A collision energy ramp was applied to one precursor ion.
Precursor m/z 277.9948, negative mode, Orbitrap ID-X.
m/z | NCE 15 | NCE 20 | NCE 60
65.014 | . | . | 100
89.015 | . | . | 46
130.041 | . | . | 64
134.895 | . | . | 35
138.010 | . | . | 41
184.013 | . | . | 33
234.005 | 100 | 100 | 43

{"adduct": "[M-H]-", "formula": "C9H5ClF3N3O2", "smiles": "Cc1cc(C(F)(F)F)n2nc(C(=O)O)c(Cl)c2n1"}
